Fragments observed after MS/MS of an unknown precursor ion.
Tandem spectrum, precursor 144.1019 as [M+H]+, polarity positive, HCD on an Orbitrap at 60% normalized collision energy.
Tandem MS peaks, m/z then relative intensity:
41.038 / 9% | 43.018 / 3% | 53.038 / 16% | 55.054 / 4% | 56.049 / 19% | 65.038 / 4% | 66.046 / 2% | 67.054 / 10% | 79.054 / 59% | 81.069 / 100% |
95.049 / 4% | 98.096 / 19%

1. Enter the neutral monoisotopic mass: 143.0946
2. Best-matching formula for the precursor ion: C7H14NO2+
3. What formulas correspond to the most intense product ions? 98.096 C6H12N+, 81.069 C6H9+, 79.054 C6H7+, 67.054 C5H7+, 65.038 C5H5+, 56.049 C3H6N+, 53.038 C4H5+, 41.038 C3H5+
4. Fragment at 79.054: C6H7+
5. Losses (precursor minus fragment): CH2O2 (formic acid (or H2O + CO)) to 98.096, C4H8O2 (C4H8O2) to 56.049
6. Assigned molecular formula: C7H13NO2
7. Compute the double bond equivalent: 2
8. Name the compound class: Carboxylic acids and derivatives
9. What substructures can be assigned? carboxylic acid, primary amine
10. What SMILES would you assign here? NC(C(=O)O)C1CCCC1
11. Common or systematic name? Cyclopentylglycine
